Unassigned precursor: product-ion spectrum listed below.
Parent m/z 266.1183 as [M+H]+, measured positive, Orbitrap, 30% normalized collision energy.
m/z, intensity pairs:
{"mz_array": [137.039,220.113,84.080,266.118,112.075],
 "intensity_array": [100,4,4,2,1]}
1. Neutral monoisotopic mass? 265.1114
2. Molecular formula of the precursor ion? C14H17FNO3+
3. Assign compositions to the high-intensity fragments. 220.113 C13H15FNO+, 137.039 C8H6FO+, 84.080 C5H10N+
4. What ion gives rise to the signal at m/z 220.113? C13H15FNO+
5. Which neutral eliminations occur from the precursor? CH2O2 (formic acid (or H2O + CO)) to 220.113
6. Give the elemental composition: C14H16FNO3
7. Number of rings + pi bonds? 7
8. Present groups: carboxylic acid; amide; benzene ring; pyrrolidine; aryl fluoride
9. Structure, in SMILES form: c1(C(=O)N2CCC(C)(C(=O)O)C2)ccc(C)cc1F
